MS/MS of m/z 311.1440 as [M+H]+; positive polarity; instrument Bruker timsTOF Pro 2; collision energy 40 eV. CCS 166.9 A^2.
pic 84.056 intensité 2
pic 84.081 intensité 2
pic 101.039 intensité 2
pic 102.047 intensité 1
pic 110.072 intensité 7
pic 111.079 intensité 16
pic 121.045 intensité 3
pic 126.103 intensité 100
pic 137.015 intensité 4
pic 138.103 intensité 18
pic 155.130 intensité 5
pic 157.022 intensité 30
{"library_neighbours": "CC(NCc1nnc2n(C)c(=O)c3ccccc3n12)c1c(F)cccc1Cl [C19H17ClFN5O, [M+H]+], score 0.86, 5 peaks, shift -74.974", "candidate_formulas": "C12H23FN2O4S (+1.5 ppm), C15H20ClFN4 (+2.2 ppm), C15H22F4S (-3.6 ppm), C14H21F3O4 (-8.0 ppm), C16H15FN6 (+8.1 ppm); 34 CHNOPSFCl formulas within 10 ppm", "formula": "C15H20ClFN4", "smiles": "CC(C)c1nnc(CNC(C)c2ccc(F)cc2Cl)n1C"}
